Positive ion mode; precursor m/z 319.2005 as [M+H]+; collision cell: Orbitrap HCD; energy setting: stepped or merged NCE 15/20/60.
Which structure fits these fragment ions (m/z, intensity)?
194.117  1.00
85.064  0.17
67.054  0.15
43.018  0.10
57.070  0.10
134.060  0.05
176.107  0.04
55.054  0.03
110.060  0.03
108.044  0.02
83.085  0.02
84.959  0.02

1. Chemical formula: C18H26N2O3
2. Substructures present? urea; benzene ring
3. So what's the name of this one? N-cyclohexyl-N'-[2-(tetrahydro-2-furanylmethoxy)phenyl]urea
4. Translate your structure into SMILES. O=C(Nc1ccccc1OCC1CCCO1)NC1CCCCC1
